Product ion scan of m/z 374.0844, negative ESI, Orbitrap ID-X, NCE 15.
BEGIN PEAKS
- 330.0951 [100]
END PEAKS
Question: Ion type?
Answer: [M-H]-
Question: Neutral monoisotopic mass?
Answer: 375.0923
Question: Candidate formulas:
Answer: C9H13F4N7O5 (+0.7 ppm), C14H21N3O5S2 (-1.6 ppm), C9H20Cl2FN9S (-1.8 ppm), C22H17NO3S (-3.3 ppm); 64 CHNOPSFCl formulas within 5 ppm
Question: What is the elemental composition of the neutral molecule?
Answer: C14H21N3O5S2
Question: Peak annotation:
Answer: 330.0951 C13H20N3O3S2-
Question: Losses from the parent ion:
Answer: CO2 (carbon dioxide) to 330.0951
Question: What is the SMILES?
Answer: CCNC(=O)CN1CCN(S(=O)(=O)c2cc(C(=O)O)sc2C)CC1
